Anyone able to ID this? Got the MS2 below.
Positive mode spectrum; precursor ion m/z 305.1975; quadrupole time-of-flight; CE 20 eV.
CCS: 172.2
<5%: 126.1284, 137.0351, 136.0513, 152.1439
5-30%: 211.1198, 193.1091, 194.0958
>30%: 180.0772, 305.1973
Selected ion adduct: [M+H]+. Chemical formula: C16H24N4O2. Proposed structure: COc1cnc(C(=O)N2CCN(C)CC23CCCCC3)nc1.
